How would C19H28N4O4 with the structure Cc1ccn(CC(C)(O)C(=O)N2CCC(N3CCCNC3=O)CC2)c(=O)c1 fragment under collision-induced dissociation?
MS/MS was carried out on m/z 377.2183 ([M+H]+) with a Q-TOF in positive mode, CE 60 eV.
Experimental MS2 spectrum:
(92.0503 0.12) (C6H6N+), (94.0657 0.05) (C6H8N+), (110.0607 0.88) (C6H8NO+), (123.0685 0.07), (124.0762 0.10) (C7H10NO+), (139.0880 0.03) (C7H11N2O+), (166.0872 1.00) (C9H12NO2+)
Collision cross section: 185.1
